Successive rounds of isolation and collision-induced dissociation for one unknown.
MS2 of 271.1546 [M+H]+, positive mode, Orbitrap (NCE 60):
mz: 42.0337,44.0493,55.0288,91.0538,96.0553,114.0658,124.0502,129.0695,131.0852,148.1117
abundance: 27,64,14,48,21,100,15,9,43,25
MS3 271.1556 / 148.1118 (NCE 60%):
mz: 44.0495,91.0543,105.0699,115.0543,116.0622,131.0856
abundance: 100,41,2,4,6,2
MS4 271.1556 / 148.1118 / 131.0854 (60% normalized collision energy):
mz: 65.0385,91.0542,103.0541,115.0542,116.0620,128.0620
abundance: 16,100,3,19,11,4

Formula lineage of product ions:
C15H19N4O+, minus C5H5N3O gives C10H14N+, minus H3N gives C10H11+
Give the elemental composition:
C15H18N4O
Inferred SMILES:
Cc1nc(CC(=O)N2Cc3ccccc3CC2C)n[nH]1
